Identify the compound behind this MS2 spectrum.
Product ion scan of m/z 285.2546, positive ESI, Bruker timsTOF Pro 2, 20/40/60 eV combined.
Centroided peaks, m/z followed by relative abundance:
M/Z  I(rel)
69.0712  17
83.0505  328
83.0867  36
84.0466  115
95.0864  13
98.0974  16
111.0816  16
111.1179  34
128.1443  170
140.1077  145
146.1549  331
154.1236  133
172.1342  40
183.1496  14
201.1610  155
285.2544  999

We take [M+H]+, so the intact neutral weighs 285.2546 - 1.0073 = 284.2473 Da.
Note: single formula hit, C16H32N2O2, err +3.3 ppm, RDBE 2 (window 10 ppm).
Breaking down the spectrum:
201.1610 C10H21N2O2+, loss of C6H12
154.1236 C9H16NO+, loss of C7H17NO
146.1549 C8H20NO+, loss of C8H13NO
140.1077 C8H14NO+, loss of C8H19NO
128.1443 C8H18N+, loss of C8H15NO2
84.0466 C4H6NO+, loss of C12H27NO
83.0505 C5H7O+, loss of C11H26N2O
The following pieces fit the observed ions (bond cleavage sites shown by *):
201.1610 *CN(*)C(=O)NCC(CCO)CC(C)C
154.1236 *CCC(CNC(*)=O)CC(C)C
146.1549 *NCC(CCO)CC(C)C
140.1077 *C(=O)N1CC(C)(C)C1(C)C
Spectrum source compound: C1(C)(C)N(C(=O)NCC(CCO)CC(C)C)CC1(C)C, C16H32N2O2.
